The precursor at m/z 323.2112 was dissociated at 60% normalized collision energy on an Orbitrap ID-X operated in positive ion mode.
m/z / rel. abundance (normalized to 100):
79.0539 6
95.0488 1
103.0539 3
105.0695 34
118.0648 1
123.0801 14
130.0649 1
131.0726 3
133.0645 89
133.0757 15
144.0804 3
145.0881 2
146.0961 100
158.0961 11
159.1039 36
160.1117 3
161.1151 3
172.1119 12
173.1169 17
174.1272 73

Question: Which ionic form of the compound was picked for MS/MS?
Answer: [M+H]+
Question: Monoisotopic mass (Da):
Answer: 322.2045
Question: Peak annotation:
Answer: 174.1272 C12H16N+, 159.1039 C11H13N+, 146.0961 C10H12N+, 133.0645 C9H9O+, 105.0695 C8H9+
Question: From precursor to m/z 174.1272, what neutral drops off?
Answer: C9H11NO
Question: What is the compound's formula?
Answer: C21H26N2O
Question: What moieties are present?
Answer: amide; aniline nitrogen; benzene ring
Question: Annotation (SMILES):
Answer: Cc1ccc(C(=O)NCCc2ccc3c(c2)CCCN3C)cc1C
